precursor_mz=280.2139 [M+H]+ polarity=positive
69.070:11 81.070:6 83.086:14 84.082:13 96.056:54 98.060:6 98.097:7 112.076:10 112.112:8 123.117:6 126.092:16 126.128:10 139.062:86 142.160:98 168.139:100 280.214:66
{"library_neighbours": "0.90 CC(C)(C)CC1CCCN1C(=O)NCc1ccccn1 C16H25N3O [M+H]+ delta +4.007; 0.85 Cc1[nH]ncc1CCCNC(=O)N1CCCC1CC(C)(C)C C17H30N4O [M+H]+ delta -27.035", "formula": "C14H25N5O", "fragments": "168.139 C10H18NO+, 142.160 C9H20N+, 139.062 C5H7N4O+", "rdbe": "5", "smiles": "CC(C)C1CCCN(C(=O)NCc2ncn(C)n2)CC1", "instrument": "Bruker timsTOF Pro 2", "collision_energy": "20/40/60 eV combined", "ccs": "169.9"}
